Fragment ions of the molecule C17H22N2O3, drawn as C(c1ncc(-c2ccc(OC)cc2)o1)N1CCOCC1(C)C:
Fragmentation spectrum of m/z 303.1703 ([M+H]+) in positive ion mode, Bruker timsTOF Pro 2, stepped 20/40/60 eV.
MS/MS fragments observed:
79.0508  7
90.0472  6
104.0590  4
107.0493  12
118.0407  10
133.0653  82
135.0429  4
188.0710  100
188.1221  4
189.0674  5
